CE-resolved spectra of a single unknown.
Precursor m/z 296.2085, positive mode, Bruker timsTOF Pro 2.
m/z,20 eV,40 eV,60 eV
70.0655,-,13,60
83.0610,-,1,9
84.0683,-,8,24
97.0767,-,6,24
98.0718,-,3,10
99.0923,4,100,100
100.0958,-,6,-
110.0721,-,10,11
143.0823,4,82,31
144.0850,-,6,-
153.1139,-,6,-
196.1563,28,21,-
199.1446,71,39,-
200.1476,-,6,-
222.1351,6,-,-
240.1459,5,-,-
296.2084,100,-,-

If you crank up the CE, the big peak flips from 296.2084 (C14H26N5O2+) to 99.0923 (C5H11N2+).
Adduct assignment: [M+H]+. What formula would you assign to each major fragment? 199.1446 C10H19N2O2+; 196.1563 C9H18N5+; 143.0823 C6H11N2O2+; 110.0721 C5H8N3+; 99.0923 C5H11N2+; 97.0767 C5H9N2+; 84.0683 C4H8N2+; 70.0655 C4H8N+. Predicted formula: C14H25N5O2. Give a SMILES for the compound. CCc1nc(CN2CCN(C(=O)OCC(C)C)CC2)n[nH]1.
